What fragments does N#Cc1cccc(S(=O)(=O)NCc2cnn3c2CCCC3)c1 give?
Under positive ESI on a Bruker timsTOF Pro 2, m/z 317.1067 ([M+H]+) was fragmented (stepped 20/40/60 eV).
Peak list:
- +++, >30%: 317.108,135.092,123.092
- ++, 5-30%: 102.034,107.061,81.045,150.103,165.996
- +, <5%: 121.077,122.075,130.041,133.077,96.069,80.050,119.061,106.066
Collision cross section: 167.6
